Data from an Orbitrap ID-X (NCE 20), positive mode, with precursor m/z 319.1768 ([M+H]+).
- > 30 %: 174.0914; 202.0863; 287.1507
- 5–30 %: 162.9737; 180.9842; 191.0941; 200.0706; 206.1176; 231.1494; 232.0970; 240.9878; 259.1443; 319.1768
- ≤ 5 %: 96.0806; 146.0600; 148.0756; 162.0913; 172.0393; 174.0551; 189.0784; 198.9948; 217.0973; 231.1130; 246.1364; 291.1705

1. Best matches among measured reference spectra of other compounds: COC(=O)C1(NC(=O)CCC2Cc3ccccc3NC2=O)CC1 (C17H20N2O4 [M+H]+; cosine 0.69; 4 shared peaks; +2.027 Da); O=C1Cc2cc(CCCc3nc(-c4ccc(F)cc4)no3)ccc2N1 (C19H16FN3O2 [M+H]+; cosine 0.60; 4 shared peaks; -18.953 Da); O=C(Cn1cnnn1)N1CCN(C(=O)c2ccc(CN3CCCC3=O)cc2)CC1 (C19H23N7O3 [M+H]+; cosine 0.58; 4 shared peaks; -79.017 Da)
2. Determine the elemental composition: C16H22N4O3
3. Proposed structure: CCCNC(=O)c1nnn(-c2ccc(OCC)cc2)c1COC
